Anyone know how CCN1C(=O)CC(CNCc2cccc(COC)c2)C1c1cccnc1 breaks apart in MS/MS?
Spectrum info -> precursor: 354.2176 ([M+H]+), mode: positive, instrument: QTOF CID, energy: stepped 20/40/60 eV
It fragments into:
77.0388 : 14 <C6H5+>
79.0546 : 17 <C6H7+>
103.0546 : 14 <C8H7+>
105.0703 : 100 <C8H9+>
146.0608 : 3 <C9H8NO+>
322.1922 : 45 <C20H24N3O+>
354.2185 : 22 <C21H28N3O2+>
CCS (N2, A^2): 181.8
